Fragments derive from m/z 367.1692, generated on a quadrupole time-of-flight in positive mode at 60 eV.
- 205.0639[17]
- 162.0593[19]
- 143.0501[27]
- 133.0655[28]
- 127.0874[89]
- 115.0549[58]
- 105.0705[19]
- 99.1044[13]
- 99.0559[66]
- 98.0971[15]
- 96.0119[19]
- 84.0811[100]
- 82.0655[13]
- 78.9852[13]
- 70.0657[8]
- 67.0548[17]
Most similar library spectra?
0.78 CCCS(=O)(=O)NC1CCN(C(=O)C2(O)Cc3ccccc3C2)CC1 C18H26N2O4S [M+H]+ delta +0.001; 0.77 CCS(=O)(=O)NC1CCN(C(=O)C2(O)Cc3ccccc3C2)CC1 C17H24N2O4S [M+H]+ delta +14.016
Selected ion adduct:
[M+H]+
Which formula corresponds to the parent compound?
C18H26N2O4S
Main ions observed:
143.0501 C10H7O+; 133.0655 C9H9O+; 115.0549 C9H7+; 105.0705 C8H9+; 84.0811 C5H10N+
Which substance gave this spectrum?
N-ethyl-N-[1-(2-hydroxy-2,3-dihydro-1H-indene-2-carbonyl)piperidin-4-yl]methanesulfonamide
Compound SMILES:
c12ccccc1CC(O)(C(=O)N1CCC(N(CC)S(C)(=O)=O)CC1)C2
